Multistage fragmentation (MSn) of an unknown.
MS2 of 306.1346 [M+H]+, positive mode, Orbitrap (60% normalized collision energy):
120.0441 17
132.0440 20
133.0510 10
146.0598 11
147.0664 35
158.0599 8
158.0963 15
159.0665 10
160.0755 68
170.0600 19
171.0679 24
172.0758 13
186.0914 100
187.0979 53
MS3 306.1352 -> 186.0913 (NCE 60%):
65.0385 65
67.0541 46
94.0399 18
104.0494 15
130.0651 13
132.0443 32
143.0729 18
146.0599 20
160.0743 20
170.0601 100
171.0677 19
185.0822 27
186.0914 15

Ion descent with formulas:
C17H16N5O+ -(C5H4N4)-> C12H12NO+
So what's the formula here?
C17H15N5O
Canonical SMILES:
N#Cc1nccnc1N1CCCC(c2nc3ccccc3o2)C1
